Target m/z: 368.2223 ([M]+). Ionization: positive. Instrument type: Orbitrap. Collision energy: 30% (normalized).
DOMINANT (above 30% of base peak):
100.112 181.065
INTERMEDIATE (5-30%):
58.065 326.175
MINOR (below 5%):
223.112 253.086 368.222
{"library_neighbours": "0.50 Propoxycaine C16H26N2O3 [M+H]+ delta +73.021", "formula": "C23H30NO3+", "fragments": "326.175 C20H24NO3+, 181.065 C13H9O+, 100.112 C6H14N+", "neutral_losses": "C3H6 (propene) to 326.175", "groups": "ester; quaternary ammonium; benzene ring", "name": "propantheline", "smiles": "CC(C)[N+](C)(CCOC(=O)C1c2ccccc2Oc2ccccc21)C(C)C"}
